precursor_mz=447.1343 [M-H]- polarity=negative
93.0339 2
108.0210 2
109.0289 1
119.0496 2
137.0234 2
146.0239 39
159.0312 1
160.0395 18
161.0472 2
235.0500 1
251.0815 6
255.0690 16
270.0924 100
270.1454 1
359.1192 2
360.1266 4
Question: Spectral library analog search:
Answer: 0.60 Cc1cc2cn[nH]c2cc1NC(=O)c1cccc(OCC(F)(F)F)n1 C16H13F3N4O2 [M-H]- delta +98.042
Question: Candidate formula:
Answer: C25H21FN2O5
Question: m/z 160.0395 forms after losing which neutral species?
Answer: C16H14FNO3
Question: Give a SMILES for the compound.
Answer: C1CN(Cc2ccc(F)cc2)C(=O)c2cccc(OCC(=O)Nc3ccc4c(c3)OCO4)c21
Question: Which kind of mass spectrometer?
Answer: Orbitrap ID-X
Question: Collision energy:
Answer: NCE 60%
